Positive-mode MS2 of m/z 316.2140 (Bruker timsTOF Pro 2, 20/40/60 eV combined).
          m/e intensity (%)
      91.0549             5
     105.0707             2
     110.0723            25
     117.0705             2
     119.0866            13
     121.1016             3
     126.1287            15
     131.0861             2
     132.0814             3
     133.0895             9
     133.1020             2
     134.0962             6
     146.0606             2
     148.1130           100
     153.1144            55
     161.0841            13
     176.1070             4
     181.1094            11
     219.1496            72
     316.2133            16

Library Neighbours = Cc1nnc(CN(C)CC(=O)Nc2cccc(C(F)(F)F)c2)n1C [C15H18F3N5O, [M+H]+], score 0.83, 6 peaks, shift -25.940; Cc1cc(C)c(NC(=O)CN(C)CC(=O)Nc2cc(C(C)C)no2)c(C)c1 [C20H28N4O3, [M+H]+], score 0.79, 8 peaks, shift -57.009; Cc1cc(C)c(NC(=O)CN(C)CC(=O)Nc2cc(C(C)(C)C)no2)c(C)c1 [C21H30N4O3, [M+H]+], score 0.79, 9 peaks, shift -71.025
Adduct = [M+H]+
Neutral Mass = 315.2059
Candidate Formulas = C14H26FN5O2 (-1.0 ppm), C17H25N5O (+2.6 ppm), C16H29NO5 (+6.8 ppm); 10 CHNOPSFCl formulas within 10 ppm
Formula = C17H25N5O
Fragments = 219.1496 C13H19N2O+, 153.1144 C7H13N4+, 148.1130 C10H14N+
Smiles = CN(CC(=O)Nc1c(C)cc(C)cc1C)Cc1nnc(C)n1C
